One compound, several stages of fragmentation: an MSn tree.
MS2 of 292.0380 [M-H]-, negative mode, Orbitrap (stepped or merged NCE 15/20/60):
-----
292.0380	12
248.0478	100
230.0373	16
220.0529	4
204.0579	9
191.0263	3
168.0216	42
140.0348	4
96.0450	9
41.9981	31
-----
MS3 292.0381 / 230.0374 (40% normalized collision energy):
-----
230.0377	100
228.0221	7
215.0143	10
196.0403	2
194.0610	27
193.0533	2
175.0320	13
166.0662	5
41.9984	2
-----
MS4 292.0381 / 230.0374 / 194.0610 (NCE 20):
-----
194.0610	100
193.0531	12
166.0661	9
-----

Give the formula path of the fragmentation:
C14H11ClNO4-, minus CH2O3 gives C13H9ClNO-, minus ClH gives C13H8NO-
Q: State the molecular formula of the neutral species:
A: C14H12ClNO4
Q: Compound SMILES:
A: Cc1cc(Cl)ccc1C(=O)NCc1ccc(C(=O)O)o1
Q: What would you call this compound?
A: 5-{[(4-chloro-2-methylphenyl)formamido]methyl}furan-2-carboxylic acid
